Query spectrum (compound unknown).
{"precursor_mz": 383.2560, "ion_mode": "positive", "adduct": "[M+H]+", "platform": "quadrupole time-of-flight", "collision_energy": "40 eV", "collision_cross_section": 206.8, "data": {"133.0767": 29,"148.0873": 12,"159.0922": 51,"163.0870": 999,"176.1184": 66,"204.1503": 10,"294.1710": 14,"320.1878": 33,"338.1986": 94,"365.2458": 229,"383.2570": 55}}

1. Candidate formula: C21H30N6O
2. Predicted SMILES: CC1CCCc2cc(C(=O)Nc3ccc(N4CCC(N(C)C)CC4)cn3)nn21
